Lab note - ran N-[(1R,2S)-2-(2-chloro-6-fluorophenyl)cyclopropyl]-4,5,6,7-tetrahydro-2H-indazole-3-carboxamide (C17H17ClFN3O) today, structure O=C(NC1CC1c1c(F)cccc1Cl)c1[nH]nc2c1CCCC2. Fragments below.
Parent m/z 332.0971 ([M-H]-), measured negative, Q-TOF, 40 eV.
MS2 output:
above 30% of base peak | 164.0276; 150.0123; 121.0773
5-30% | 294.0811; 248.1179; 167.0610; 149.0725; 128.0516
